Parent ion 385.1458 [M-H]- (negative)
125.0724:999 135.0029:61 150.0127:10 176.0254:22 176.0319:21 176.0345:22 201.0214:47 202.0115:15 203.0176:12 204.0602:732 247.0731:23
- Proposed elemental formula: C18H22N6O2S
- Degrees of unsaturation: 11
- Groups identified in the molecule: amide; pyrrolidine; thiophene; pyrimidine
- Report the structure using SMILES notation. CC(C)c1noc(CCNC(=O)C2CCCN2c2ncnc3sccc23)n1
- Instrument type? Bruker timsTOF Pro 2
- CE: 40 eV
- CCS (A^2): 195.1
